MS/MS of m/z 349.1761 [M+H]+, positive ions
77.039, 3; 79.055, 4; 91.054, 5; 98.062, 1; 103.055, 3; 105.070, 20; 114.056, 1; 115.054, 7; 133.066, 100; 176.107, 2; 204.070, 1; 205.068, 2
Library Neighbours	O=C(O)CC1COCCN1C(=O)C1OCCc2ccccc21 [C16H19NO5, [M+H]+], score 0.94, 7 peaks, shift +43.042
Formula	C18H24N2O5
Fragments	133.066 C9H9O+, 115.054 C9H7+, 105.070 C8H9+, 91.054 C7H7+, 79.055 C6H7+
Smiles	CCc1ccccc1C(=O)N1CCOC(CN(CC(=O)O)C(C)=O)C1
Instrument	Bruker timsTOF Pro 2
Collision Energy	40 eV
Ccs	179.2
